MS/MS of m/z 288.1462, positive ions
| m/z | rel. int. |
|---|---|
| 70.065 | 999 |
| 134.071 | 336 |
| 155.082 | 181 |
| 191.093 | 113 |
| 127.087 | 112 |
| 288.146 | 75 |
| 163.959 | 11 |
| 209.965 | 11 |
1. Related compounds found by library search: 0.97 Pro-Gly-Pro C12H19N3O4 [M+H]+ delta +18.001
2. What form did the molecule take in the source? [M+H]+
3. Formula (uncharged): C14H17N5O2
4. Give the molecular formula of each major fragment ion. 191.093 C9H11N4O+; 155.082 C7H11N2O2+; 134.071 C7H8N3+; 127.087 C6H11N2O+; 70.065 C4H8N+
5. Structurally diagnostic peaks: 70.065 = pyrrolinium (proline/pyrrolidine immonium)
6. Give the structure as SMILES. O=C(NCC(=O)Nc1ccc2cn[nH]c2c1)C1CCCN1
7. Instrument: Orbitrap ID-X
8. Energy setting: NCE 20
